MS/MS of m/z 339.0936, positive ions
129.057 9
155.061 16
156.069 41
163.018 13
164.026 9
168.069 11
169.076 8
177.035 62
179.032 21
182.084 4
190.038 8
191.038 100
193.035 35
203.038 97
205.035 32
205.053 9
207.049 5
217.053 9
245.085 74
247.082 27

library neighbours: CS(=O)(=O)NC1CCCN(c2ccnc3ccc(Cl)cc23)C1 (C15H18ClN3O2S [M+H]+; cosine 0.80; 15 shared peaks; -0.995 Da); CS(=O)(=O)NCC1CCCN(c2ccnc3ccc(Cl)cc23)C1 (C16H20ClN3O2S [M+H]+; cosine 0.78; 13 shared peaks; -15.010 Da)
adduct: [M+H]+
candidate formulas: C16H19ClN2O2S (+2.2 ppm), C20H16FO2P (-2.6 ppm), C12H9F3N8O (+3.5 ppm), C11H17ClF2N6S (-8.5 ppm), C9H20ClFN2O8 (-8.6 ppm); 103 CHNOPSFCl formulas within 10 ppm
formula: C16H19ClN2O2S
precursor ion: C16H20ClN2O2S+
smiles: CCS(=O)(=O)C1CCN(c2ccnc3ccc(Cl)cc23)CC1
instrument: Bruker timsTOF Pro 2
collision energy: 60 eV
ccs: 174.4
